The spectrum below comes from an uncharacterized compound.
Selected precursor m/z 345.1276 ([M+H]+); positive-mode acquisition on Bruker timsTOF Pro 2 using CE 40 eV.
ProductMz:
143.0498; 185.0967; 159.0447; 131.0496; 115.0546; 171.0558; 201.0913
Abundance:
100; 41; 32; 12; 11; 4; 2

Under [M+H]+, neutral M equals 345.1276 - 1.0073 = 344.1203 Da.
Of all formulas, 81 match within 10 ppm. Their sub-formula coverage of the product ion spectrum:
C18H18ClFN4 -0.2 ppm, 100%
C8H16ClF3N10 +0.9 ppm, 100%
C13H15F3N6O2 -1.6 ppm, 100%
C16H25O4PS -2.3 ppm, 100%
C18H20N2O3S +2.5 ppm, 100%
Product-ion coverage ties C18H20N2O3S with C18H18ClFN4; formula assigned as C18H20N2O3S (+2.5 ppm, RDBE 10).
Proposed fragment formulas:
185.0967 C13H13O+, loss of C5H8N2O2S
143.0498 C10H7O+, loss of C8H14N2O2S
115.0546 C9H7+, loss of C9H14N2O3S
Parts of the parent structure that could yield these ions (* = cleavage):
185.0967 *c1ccc2cc(OCCC)ccc2c1
143.0498 *Oc1ccc2cc(*)ccc2c1
Output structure CCCOc1ccc2cc(S(=O)(=O)n3nc(C)cc3C)ccc2c1, formula C18H20N2O3S.
